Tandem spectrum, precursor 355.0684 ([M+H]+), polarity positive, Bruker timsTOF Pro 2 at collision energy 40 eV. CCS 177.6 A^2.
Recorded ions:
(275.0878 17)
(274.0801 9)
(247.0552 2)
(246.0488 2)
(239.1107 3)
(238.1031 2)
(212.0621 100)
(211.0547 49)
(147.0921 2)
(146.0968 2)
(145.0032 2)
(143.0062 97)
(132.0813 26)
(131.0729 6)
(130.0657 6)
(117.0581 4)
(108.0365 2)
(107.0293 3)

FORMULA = C16H16ClFN2O2S
SMILES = O=S(N)(=O)c1ccc2c(c1)N(Cc1cccc(Cl)c1F)CCC2
NAME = 1-[(3-chloro-2-fluorophenyl)methyl]-1,2,3,4-tetrahydroquinoline-7-sulfonamide
